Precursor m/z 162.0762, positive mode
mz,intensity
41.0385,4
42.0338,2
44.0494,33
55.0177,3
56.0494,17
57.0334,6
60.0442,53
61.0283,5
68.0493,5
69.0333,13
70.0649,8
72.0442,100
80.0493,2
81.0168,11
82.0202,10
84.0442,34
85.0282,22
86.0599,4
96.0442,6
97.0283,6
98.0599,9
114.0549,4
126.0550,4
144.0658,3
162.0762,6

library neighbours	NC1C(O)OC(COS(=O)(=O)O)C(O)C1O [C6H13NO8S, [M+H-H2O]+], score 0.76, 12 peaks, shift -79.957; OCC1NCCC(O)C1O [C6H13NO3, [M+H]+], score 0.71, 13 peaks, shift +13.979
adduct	[M+H-H2O]+
candidate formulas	C6H13NO5 (+0.6 ppm), C7H17NS2 (-4.2 ppm)
formula	C6H13NO5
precursor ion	C6H12NO4+
class	Organooxygen compounds / Carbohydrates and carbohydrate conjugates
smiles	C(=O)C(N)C(O)C(O)C(O)CO
instrument	Orbitrap ID-X
collision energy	NCE 30%
